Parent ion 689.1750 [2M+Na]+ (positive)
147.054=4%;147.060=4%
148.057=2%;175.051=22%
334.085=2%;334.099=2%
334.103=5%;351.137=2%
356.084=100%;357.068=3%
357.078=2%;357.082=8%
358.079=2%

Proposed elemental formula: C16H13F2N3O3
Proposed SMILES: Cc1ccn(CC(=O)Nc2ccccc2OC(F)F)c(=O)c1C#N
MS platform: Bruker timsTOF Pro 2
Which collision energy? 20/40/60 eV combined
CCS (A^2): 234.4
